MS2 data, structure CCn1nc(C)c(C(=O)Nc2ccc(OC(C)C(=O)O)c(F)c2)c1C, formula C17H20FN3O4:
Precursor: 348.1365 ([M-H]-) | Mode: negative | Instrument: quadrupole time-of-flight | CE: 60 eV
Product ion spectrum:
125.0280 = 100
227.0709 = 26
198.0650 = 15
226.0629 = 12
152.0154 = 5
184.0486 = 5
212.0488 = 5
150.0558 = 4
199.0739 = 4
118.0290 = 3
171.0207 = 3
134.0245 = 3
104.0143 = 2
95.0618 = 2
120.0455 = 2
246.0678 = 2
111.0250 = 2
CCS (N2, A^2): 176.5
